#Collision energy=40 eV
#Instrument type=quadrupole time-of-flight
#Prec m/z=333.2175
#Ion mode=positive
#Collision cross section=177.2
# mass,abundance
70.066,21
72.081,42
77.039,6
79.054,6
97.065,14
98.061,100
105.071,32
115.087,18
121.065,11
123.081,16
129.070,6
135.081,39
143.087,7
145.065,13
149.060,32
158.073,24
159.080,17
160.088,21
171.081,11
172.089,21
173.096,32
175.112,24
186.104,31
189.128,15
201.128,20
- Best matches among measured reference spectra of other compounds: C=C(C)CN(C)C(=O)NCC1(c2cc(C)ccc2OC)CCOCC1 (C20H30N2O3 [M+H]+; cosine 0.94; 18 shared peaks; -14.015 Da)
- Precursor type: [M+H]+
- Neutral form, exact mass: 332.2100
- Best-fit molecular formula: C19H28N2O3
- Which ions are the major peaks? 173.096 C12H13O+, 135.081 C9H11O+, 105.071 C8H9+, 98.061 C5H8NO+, 72.081 C4H10N+
- Which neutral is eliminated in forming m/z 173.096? C7H16N2O2
- 2D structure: C=CCN(C)C(=O)NCC1(c2cc(C)ccc2OC)CCOCC1
